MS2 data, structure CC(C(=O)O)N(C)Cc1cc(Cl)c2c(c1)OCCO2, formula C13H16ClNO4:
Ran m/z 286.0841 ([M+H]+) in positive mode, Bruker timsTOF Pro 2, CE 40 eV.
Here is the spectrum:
183.0214 999 C9H8ClO2+
157.0058 234 C7H6ClO2+
155.0268 159 C8H8ClO+
165.0106 99 C9H6ClO+
91.0551 81 C7H7+
138.9951 43 C7H4ClO+
111.0003 43 C6H4Cl+
127.0318 33 C7H8Cl+
